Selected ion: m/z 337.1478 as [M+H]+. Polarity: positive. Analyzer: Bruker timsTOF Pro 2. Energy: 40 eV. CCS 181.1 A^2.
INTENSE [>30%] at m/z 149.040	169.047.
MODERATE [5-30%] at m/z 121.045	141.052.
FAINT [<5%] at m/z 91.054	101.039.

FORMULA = C16H18F2N4O2
SMILES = O=c1nc(C2CCCN(C(=O)c3ccc(C(C)(F)F)cc3)C2)[nH][nH]1
